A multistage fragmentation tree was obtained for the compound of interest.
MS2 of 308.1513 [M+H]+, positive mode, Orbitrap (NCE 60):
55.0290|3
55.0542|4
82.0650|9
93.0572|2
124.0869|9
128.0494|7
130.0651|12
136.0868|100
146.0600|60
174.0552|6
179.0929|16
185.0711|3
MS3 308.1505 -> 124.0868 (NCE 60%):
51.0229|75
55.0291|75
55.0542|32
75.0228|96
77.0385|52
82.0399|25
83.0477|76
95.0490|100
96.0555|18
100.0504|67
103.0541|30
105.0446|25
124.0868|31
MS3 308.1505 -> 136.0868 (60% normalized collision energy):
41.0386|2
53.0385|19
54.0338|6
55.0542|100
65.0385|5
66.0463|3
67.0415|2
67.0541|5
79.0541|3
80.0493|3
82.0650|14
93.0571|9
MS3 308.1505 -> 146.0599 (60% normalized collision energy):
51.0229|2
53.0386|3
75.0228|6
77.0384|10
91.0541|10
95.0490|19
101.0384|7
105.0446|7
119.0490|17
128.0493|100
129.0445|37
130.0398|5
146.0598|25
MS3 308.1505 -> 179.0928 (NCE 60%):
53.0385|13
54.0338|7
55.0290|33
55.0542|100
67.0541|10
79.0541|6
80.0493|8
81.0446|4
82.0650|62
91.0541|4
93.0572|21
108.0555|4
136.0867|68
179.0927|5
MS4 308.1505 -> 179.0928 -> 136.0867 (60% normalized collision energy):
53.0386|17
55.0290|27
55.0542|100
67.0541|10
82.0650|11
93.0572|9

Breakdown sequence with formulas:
C17H18N5O+ -(C11H8N2O)-> C6H10N3+
C17H18N5O+ -(C10H8N2O)-> C7H10N3+
C17H18N5O+ -(C9H7N)-> C8H11N4O+ -(CHNO)-> C7H10N3+
Question: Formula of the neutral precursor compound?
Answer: C17H17N5O
Question: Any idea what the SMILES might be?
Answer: O=C(NCc1nnc2n1CCCC2)c1ccc2ccccc2n1
